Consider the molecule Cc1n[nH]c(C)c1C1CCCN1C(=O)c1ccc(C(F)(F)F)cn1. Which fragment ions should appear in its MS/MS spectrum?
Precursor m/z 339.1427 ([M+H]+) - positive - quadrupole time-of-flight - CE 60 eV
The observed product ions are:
93.0578 4
94.0655 2 C6H8N+
108.0812 2 C7H10N+
109.0766 6 C6H9N2+
126.0157 13
133.0769 4
146.0219 100 C6H3F3N+
164.0325 5
Collision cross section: 180.7
